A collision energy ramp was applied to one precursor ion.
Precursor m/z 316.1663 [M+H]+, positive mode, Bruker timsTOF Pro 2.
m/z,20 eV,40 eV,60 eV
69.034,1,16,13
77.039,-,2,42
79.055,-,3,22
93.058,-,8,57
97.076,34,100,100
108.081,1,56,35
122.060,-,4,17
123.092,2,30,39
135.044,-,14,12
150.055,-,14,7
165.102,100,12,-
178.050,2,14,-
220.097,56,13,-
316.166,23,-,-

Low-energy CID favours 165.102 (C9H13N2O+), whereas high-energy CID favours 97.076 (C5H9N2+).
Main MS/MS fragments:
220.097 C12H14NO3+; 178.050 C9H8NO3+; 165.102 C9H13N2O+; 150.055 C8H8NO2+; 135.044 C8H7O2+; 123.092 C7H11N2+; 122.060 C7H8NO+; 108.081 C7H10N+
What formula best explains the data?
C17H21N3O3
Structure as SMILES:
Cc1cc(C)n(C(C)CC(=O)Nc2ccc(C(=O)O)c(C)c2)n1
